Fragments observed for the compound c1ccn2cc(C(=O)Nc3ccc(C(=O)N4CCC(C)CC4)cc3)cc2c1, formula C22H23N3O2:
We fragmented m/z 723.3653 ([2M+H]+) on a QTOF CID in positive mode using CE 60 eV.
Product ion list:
mass/charge | 118.066 | 121.029 | 126.092 | 144.045 | 245.130 | 263.082 | 362.187
Relative | 0.38 | 0.02 | 0.06 | 0.25 | 0.03 | 0.49 | 1.00
assignment | C8H8N+ | - | C7H12NO+ | C9H6NO+ | C14H17N2O2+ | C16H11N2O2+ | C22H24N3O2+
Collision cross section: 281.6
